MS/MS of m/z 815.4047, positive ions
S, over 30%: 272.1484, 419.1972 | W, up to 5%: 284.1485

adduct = [2M+Na]+
formula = C21H25FN6O
smiles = c12cc(CNC3CCN(c4nc(C(=O)NC)nc(C)c4C)C3)[nH]c1cccc2F
name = 4-[(3R)-3-{[(4-fluoro-1H-indol-2-yl)methyl]amino}pyrrolidin-1-yl]-N,5,6-trimethylpyrimidine-2-carboxamide
instrument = Bruker timsTOF Pro 2
collision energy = 60 eV
ccs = 274.9
